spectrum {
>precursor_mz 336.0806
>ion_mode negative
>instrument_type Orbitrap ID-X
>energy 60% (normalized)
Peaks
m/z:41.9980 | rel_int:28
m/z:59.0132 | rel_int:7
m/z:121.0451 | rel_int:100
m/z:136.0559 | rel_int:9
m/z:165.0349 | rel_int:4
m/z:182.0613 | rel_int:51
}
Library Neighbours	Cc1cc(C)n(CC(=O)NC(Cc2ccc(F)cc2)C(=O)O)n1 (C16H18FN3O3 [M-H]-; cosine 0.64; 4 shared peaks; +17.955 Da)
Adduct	[M+Cl]-
Formula	C17H16FNO3
Fragments	59.0132 C2H3O2-; 41.9980 CNO-
Diagnostic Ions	59.0132 = acetate or sugar cross-ring ion, 41.9980 = cyanate
Smiles	O=C(O)CC(NC(=O)Cc1ccccc1)c1cccc(F)c1
